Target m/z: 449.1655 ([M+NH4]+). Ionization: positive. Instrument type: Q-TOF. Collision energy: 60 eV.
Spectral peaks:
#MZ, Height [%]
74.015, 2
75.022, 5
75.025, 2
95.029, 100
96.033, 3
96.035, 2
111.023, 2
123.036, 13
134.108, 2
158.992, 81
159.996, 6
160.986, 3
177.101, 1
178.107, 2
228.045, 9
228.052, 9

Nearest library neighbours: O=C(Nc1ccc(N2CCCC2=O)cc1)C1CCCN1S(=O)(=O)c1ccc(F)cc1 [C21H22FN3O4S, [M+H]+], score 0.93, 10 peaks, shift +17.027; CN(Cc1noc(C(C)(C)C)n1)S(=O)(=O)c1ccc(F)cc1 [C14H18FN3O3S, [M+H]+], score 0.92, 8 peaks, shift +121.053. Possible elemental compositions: C21H22FN3O4S (+0.4 ppm), C16H29Cl2FN3O3P (+2.1 ppm), C19H22ClN7OS (+5.0 ppm), C18H18FN7O5 (-8.5 ppm), C18H24ClF2N5OS (-9.6 ppm); 210 CHNOPSFCl formulas within 10 ppm. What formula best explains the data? C21H22FN3O4S. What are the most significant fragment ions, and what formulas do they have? 158.992 C6H4FO2S+; 95.029 C6H4F+; 75.022 C6H3+. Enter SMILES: C1CCC(=O)N1c1cccc(NC(=O)C2CCCN2S(=O)(=O)c2ccc(F)cc2)c1.
